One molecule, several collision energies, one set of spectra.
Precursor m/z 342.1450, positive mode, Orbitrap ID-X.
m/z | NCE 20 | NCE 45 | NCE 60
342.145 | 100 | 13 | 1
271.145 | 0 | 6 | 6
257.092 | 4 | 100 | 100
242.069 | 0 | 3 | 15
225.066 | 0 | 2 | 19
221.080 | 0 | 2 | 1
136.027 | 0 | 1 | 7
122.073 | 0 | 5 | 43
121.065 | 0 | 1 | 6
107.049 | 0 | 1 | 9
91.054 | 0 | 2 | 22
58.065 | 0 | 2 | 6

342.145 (C18H20N3O4+) rules the low-energy spectrum, and 257.092 (C14H13N2O3+) rules the high-energy one.
adduct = [M+H]+
fragments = 257.092 C14H13N2O3+, 242.069 C13H10N2O3+, 225.066 C13H9N2O2+, 122.073 C8H10O+, 91.054 C7H7+
formula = C18H19N3O4
smiles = CCC1NC(=O)N(c2ccc(Oc3ccc(C)c(OC)c3)nc2)C1=O
name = AUT1
